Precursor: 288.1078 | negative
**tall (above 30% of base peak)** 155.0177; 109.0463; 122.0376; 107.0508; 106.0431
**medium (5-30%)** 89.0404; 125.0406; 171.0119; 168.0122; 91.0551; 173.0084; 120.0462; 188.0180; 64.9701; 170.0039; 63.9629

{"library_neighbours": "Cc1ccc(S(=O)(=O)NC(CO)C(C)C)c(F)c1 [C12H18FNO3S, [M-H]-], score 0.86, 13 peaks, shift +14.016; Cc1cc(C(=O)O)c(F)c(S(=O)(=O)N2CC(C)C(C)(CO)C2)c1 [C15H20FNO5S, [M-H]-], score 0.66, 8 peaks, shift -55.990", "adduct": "[M-H]-", "formula": "C13H20FNO3S", "smiles": "Cc1cccc(S(=O)(=O)NC(CO)C(C)(C)C)c1F", "name": "2-fluoro-N-[(2S)-1-hydroxy-3,3-dimethylbutan-2-yl]-3-methylbenzene-1-sulfonamide", "instrument": "Bruker timsTOF Pro 2", "collision_energy": "40 eV", "ccs": "160.8"}
